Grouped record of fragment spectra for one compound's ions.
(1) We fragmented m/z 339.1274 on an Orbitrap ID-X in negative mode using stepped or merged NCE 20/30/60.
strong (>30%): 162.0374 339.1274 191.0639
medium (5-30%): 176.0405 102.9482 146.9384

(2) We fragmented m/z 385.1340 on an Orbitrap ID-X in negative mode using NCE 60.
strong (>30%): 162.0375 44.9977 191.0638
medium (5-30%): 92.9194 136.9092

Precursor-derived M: 340.1347 from 339.1274 as [M-H]-, 340.1358 from 385.1340 as [M+HCOO]-.
- what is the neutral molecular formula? C18H20N4OS
- Exercise: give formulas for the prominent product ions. from the [M+HCOO]- precursor, 162.0375 C9H8NS-
- Structure, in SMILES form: c1cc(C)c2nc(N(C)CC(=O)NCc3cccnc3)sc2c1C
